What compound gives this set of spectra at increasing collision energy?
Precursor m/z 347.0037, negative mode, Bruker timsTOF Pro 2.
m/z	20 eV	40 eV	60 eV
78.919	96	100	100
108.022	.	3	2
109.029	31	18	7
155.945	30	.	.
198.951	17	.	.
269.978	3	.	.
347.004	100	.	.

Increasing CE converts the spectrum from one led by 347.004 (C15H12BrN2O3-) to one led by 78.919 (Br-).
Selected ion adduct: [M-H]-. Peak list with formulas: 198.951 C6H4BrN2O-, 155.945 C5H3BrN-, 109.029 C6H5O2-, 78.919 Br-. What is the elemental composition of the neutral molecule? C15H13BrN2O3. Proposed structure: O=C(NCC1COc2ccccc2O1)c1ccncc1Br. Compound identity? 3-bromo-N-[(2,3-dihydro-1,4-benzodioxin-2-yl)methyl]pyridine-4-carboxamide.
